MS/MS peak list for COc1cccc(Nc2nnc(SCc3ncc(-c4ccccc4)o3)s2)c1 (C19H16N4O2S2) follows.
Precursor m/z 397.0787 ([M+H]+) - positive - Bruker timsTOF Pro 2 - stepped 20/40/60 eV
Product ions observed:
≤ 5 %	77.0400 [C6H5+]
5–30 %	397.0802 [C19H17N4O2S2+]	105.0346 [C7H5O+]
> 30 %	158.0608 [C10H8NO+]	103.0551
